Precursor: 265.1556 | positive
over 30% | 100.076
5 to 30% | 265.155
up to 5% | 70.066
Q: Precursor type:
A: [M+H]+
Q: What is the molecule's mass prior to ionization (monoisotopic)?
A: 264.1474
Q: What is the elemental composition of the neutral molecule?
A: C14H20N2O3
Q: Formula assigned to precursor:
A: C14H21N2O3+
Q: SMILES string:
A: C1CN(C)C(C(=O)Nc2ccc(C)c(O)c2C)CO1
Q: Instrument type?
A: Bruker timsTOF Pro 2
Q: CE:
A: 20 eV
Q: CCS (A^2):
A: 161.5
